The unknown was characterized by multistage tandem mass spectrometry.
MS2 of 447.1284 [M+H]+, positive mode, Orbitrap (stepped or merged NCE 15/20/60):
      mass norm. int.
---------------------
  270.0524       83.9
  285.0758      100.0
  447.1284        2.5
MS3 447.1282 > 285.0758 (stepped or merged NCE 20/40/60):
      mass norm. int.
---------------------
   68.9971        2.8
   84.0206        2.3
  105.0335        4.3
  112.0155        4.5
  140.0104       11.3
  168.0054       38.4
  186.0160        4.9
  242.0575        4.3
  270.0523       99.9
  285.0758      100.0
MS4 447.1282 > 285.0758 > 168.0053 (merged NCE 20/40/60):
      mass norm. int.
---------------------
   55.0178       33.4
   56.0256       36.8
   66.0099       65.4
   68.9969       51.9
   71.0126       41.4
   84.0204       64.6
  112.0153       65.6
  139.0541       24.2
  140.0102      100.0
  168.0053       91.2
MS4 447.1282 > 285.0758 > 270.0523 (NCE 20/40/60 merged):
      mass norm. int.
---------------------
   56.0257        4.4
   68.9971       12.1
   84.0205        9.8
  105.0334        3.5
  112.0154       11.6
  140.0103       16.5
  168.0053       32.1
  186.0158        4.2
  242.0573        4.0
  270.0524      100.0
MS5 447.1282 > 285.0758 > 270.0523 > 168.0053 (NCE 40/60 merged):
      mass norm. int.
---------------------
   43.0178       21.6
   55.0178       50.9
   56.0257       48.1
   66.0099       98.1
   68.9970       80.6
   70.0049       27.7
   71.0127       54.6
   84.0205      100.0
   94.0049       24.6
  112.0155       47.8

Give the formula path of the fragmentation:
C22H23O10+ -(C6H10O5)-> C16H13O5+ -(CH3)-> C15H10O5+
1. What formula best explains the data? C22H22O10
2. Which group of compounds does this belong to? Phenylpropanoids and polyketides > Flavonoids
3. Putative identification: Oroxylin 7-O-glucoside
4. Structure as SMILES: C1(Oc2cc3oc(-c4ccccc4)cc(=O)c3c(O)c2OC)OC(CO)C(O)C(O)C1O
